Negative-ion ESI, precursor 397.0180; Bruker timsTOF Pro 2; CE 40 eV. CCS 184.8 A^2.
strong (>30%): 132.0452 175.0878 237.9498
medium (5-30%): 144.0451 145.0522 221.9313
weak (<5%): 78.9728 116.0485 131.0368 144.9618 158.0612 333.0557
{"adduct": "[M-H]-", "formula": "C17H16Cl2N2O3S", "rdbe": "10", "smiles": "O=C1Cc2ccccc2N1CCNS(=O)(=O)Cc1cc(Cl)cc(Cl)c1"}
